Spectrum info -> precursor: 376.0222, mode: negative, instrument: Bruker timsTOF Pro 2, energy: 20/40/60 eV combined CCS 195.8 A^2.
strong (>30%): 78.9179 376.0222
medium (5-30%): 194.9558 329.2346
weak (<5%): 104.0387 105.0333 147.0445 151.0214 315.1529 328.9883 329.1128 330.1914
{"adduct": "[M-H]-", "formula": "C15H13BrFN5O", "groups": "benzene ring, pyrazole, pyrimidine, aryl bromide", "smiles": "FCCn1cc(Nc2cc(Oc3ccccc3Br)ncn2)cn1"}
